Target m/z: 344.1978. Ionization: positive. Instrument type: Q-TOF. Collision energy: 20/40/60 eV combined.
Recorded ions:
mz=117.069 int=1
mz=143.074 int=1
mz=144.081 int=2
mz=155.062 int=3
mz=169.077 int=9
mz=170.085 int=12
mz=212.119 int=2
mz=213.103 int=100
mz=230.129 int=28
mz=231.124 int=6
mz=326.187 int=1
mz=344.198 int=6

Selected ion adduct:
[M+H]+
Formula:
C19H25N3O3
Compound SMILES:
c1(-n2nc(C(=O)NC3(CO)CCOCC3)cc2C)cc(C)cc(C)c1
